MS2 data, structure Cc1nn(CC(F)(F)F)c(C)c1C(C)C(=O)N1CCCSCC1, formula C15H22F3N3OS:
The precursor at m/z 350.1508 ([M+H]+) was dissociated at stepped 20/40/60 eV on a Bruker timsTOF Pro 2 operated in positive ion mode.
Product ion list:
abundant (30-100%):
205.0956 350.1517
less abundant (5-30%):
118.0693 135.0928 150.0535
low abundance (0-5%):
122.0847 124.0377 165.0814 185.0891
